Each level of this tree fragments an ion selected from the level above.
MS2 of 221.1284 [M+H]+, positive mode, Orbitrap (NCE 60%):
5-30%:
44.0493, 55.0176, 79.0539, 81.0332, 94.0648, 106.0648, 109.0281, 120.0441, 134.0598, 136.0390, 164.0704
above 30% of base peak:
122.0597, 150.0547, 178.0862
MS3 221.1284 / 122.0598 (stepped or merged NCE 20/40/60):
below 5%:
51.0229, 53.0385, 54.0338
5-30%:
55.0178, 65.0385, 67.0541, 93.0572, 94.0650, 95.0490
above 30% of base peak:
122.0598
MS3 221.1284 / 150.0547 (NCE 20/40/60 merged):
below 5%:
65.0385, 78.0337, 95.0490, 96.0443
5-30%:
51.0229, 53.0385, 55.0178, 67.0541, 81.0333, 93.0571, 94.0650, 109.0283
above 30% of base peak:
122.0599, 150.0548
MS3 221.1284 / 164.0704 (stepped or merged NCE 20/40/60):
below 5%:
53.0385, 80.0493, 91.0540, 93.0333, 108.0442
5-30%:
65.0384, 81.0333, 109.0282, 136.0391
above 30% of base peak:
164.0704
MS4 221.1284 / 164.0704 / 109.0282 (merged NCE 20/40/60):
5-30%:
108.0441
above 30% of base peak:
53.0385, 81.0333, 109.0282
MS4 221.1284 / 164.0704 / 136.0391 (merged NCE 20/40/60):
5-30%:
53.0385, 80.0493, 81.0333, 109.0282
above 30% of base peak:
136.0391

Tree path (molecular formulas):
C12H17N2O2+, minus C5H9NO gives C7H8NO+
C12H17N2O2+, minus C4H9N gives C8H8NO2+
C12H17N2O2+, minus C3H7N gives C9H10NO2+, minus C3H5N gives C6H5O2+
C12H17N2O2+, minus C3H7N gives C9H10NO2+, minus C2H4 gives C7H6NO2+
Best-fit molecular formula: C12H16N2O2. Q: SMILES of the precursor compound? c1cc2c(c(N3CCNCC3)c1)OCCO2. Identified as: Eltoprazine.
